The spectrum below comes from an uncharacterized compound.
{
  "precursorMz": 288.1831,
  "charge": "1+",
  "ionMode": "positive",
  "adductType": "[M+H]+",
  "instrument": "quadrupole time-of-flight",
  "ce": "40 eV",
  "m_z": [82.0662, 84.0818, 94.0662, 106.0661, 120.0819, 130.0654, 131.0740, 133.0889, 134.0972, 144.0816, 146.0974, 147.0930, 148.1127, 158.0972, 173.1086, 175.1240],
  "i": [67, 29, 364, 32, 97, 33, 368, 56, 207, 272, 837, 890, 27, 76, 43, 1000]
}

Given [M+H]+, one obtains M = 288.1831 - 1.0073 = 287.1758 Da.
10 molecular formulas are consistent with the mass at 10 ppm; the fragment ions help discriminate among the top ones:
C12H22FN5O2 +0.2 ppm, 28%
C13H26N3O2P -1.5 ppm, 28%
C15H21N5O +4.2 ppm, 100%
C12H25N5OS -7.5 ppm, 20%
C10H21F4N5 +8.8 ppm, 25%
Note: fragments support C15H21N5O best. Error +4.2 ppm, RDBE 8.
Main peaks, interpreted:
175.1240 C11H15N2+, loss of C4H7N3O
147.0930 C9H11N2+, loss of C6H11N3O
146.0974 C10H12N+, loss of C5H10N4O
144.0816 C10H10N+, loss of C5H12N4O
134.0972 C9H12N+, loss of C6H10N4O
131.0740 C9H9N+, loss of C6H13N4O
94.0662 C6H8N+, loss of C9H14N4O
Portions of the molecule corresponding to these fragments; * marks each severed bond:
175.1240 *CN1CCCC1c1cccc(C)n1
147.0930 *c1cccc(C2CCCN2*)n1
146.0974 *CCCC(*)c1cccc(C)n1
144.0816 *CCCC(*)c1cccc(C)n1
Annotation: Cc1cccc(C2CCCN2Cc2nc(N(C)C)no2)n1, C15H21N5O
